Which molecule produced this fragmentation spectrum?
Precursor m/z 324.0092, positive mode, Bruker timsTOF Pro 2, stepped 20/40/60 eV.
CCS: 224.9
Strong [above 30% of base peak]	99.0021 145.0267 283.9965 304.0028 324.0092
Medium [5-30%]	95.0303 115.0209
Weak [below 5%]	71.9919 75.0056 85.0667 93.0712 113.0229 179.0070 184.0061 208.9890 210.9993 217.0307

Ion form [M+H]+; neutral M computed as 324.0092 - 1.0073 = 323.0019.
Candidates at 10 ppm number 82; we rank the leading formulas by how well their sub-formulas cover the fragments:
C7H9F3NO8P +0.4 ppm, 100%
C7H9F4N3O3S2 -0.7 ppm, 100%
C12H12ClF2NOS2 +0.7 ppm, 100%
C10H8F3N3O2S2 +2.8 ppm, 100%
C10H8F2NO7P +4.0 ppm, 100%
Fragment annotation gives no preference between C10H8F3N3O2S2 and C7H9F3NO8P; C10H8F3N3O2S2 is the formula (+2.8 ppm, RDBE 7).
Diagnostic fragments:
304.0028 C10H8F2N3O2S2+, loss of hydrogen fluoride (FH)
283.9965 C10H7FN3O2S2+, loss of F2H2
145.0267 C7H4F3+, loss of C3H5N3O2S2
115.0209 C5H7OS+, loss of C5H2F3N3OS
The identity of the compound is Cc1nnc(NS(=O)(=O)c2ccccc2C(F)(F)F)s1, formula C10H8F3N3O2S2.
